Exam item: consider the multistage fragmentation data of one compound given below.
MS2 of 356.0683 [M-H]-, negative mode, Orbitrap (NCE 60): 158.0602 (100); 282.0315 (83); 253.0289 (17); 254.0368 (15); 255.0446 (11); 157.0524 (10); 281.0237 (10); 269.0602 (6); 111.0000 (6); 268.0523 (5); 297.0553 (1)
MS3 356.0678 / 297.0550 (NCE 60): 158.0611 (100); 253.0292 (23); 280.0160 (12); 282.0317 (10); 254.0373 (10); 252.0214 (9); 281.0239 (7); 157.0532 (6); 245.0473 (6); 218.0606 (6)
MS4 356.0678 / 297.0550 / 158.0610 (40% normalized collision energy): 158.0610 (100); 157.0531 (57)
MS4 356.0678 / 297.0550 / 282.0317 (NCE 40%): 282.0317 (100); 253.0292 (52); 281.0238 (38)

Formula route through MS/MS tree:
C19H15ClNO4-, minus C2H3O2 gives C17H12ClNO2-, minus C7H4ClO gives C10H8NO-
C19H15ClNO4-, minus C2H3O2 gives C17H12ClNO2-, minus CH3 gives C16H9ClNO2-
1. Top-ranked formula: C19H16ClNO4
2. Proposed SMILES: COc1ccc2c(c1)c(CC(=O)O)c(C)n2C(=O)c1ccc(Cl)cc1
3. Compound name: indomethacin
